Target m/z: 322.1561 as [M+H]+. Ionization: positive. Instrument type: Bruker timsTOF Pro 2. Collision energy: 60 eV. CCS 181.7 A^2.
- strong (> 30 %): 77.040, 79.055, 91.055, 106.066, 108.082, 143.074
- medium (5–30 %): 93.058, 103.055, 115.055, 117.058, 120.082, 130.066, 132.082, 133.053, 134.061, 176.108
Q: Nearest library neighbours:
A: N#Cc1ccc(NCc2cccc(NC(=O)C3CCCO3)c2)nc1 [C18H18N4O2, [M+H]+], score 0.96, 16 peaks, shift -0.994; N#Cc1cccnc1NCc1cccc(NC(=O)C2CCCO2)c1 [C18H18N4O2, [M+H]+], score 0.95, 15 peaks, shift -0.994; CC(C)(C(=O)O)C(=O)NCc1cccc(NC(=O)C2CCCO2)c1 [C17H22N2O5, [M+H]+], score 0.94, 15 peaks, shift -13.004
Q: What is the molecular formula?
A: C19H19N3O2
Q: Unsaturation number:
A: 12
Q: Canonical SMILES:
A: O=C(Nc1cccc(Cn2cnc3ccccc32)c1)C1CCCO1
